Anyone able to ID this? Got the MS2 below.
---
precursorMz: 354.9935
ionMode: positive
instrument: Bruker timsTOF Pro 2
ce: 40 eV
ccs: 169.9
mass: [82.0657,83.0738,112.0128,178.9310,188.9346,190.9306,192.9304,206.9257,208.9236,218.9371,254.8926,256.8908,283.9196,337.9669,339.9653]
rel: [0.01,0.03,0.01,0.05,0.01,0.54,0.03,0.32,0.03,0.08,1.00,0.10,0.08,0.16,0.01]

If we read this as [M+H]+, the neutral should be 354.9935 - 1.0073 = 353.9862 Da.
The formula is C11H13BrF2N2O2S (+3.7 ppm, RDBE 5).
Diagnostic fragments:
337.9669 C11H11BrF2NO2S+, loss of ammonia (H3N)
283.9196 C7H5BrF2NO2S+, loss of C4H9N
254.8926 C6H2BrF2O2S+, loss of C5H12N2
190.9306 C6H2BrF2+, loss of C5H12N2O2S
Bond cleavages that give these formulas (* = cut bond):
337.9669 *C1CCN(S(=O)(=O)c2cc(Br)c(F)cc2F)CC1
254.8926 *S(=O)(=O)c1cc(Br)c(F)cc1F
190.9306 *c1cc(Br)c(F)cc1F
Hence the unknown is c1(F)cc(F)c(Br)cc1S(=O)(=O)N1CCC(N)CC1, corresponding to C11H13BrF2N2O2S.
